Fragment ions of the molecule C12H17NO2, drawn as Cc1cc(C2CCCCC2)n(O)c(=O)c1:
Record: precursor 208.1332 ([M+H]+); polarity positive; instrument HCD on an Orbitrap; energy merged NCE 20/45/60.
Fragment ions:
53.039:16[C4H5+] 55.054:12[C4H7+] 79.054:5 80.049:5[C5H6N+] 81.070:9[C6H9+] 82.065:3[C5H8N+] 91.054:2 94.065:8[C6H8N+] 105.070:2 122.060:2[C7H8NO+] 123.068:5[C7H9NO+] 136.076:15[C8H10NO+] 162.092:6[C10H12NO+] 162.128:3[C11H16N+] 208.133:100[C12H18NO2+]
